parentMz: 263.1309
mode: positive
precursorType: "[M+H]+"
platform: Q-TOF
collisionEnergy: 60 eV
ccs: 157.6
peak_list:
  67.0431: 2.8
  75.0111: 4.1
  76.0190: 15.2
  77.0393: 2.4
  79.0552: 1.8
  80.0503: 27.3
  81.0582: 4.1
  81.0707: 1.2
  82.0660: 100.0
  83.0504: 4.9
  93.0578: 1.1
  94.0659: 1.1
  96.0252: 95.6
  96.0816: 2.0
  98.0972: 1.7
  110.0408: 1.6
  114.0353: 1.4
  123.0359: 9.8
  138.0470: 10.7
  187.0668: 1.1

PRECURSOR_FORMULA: C13H16FN4O+
Which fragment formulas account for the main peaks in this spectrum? 138.0470 C6H5FN3+, 96.0252 C5H3FN+, 82.0660 C5H8N+
Give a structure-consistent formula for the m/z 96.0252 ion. C5H3FN+
Which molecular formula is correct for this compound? C13H15FN4O
Predicted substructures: secondary amine, pyridine, piperidine, aryl fluoride
Structural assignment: Fc1ccc(-c2noc(CC3CCNCC3)n2)nc1
Library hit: 5-fluoro-2-{5-[(piperidin-4-yl)methyl]-1,2,4-oxadiazol-3-yl}pyridine
